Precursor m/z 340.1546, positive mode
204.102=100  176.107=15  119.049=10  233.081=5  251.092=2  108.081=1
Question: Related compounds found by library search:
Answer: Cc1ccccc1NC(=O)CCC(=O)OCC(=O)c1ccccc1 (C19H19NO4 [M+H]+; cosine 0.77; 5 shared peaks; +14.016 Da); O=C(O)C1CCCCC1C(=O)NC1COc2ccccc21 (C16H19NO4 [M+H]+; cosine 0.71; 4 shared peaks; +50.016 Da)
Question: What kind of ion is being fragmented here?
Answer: [M+H]+
Question: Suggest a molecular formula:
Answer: C20H21NO4
Question: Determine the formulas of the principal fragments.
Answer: 233.081 C13H13O4+, 204.102 C12H14NO2+, 176.107 C11H14NO+, 119.049 C8H7O+
Question: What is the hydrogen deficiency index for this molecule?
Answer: 11
Question: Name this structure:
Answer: 2-Oxo-2-phenylethyl 5-oxo-5-(4-toluidino)pentanoate
Question: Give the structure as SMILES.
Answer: Cc1ccc(NC(=O)CCCC(=O)OCC(=O)c2ccccc2)cc1
Question: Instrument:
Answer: Orbitrap ID-X
Question: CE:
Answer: 20% (normalized)
